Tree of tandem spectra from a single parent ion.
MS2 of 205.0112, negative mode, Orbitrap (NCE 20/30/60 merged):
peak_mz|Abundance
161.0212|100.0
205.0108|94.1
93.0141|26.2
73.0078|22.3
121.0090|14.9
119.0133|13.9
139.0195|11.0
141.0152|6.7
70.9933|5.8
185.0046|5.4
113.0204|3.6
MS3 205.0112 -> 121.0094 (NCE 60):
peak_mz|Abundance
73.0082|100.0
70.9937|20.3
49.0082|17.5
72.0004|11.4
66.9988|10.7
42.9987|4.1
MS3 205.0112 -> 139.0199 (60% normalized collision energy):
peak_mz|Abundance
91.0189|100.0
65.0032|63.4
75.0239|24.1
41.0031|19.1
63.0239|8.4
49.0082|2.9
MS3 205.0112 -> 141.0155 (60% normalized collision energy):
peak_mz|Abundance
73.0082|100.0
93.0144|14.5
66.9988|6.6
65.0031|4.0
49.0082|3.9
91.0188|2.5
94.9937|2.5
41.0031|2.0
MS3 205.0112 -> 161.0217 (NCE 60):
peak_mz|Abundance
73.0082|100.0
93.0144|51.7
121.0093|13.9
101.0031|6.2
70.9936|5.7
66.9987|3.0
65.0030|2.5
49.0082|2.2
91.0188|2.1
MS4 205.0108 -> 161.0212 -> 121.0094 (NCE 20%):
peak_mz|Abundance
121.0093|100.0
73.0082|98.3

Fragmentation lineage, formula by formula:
C8H4F3O3- -(CH2F2O2)-> C7H2FO-
C8H4F3O3- -(CF2O)-> C7H4FO2-
C8H4F3O3- -(CHFO2)-> C7H3F2O-
C8H4F3O3- -(CO2)-> C7H4F3O- -(F2H2)-> C7H2FO-
What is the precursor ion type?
[M-H]-
Which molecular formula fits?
C8H5F3O3
Propose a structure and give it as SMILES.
O=C(O)c1ccc(C(F)(F)F)c(O)c1
Which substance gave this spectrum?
3-hydroxy-4-(trifluoromethyl)benzoic Acid
